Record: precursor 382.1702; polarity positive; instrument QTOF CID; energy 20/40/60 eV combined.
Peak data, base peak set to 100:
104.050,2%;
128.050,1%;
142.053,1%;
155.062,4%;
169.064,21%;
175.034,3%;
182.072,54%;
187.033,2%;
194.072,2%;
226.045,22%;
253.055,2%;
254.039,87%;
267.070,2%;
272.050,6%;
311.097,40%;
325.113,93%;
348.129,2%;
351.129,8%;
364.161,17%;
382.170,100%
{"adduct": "[M+H]+", "neutral_mass": "381.1623", "fragments": "364.161 C20H22N5S+; 325.113 C17H17N4OS+; 311.097 C16H15N4OS+; 254.039 C13H8N3OS+; 226.045 C12H8N3S+", "neutral_losses": "H2O (water) to 364.161", "formula": "C20H23N5OS", "groups": "amide; tertiary amine; benzene ring; piperazine; pyrazole; thiazole", "smiles": "CC1CN(C(=O)c2csc(-c3cnn(-c4ccccc4)c3)n2)CC(C)N1C", "name": "(2R,6S)-1,2,6-trimethyl-4-[2-(1-phenyl-1H-pyrazol-4-yl)-1,3-thiazole-4-carbonyl]piperazine"}
